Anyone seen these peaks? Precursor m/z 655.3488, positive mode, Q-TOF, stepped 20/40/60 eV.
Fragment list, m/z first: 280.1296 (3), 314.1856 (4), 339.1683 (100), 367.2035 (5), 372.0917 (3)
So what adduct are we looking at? [2M+Na]+
Neutral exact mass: 316.1787
Molecular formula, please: C18H24N2O3
Assign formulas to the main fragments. 339.1683 C18H24N2NaO3+
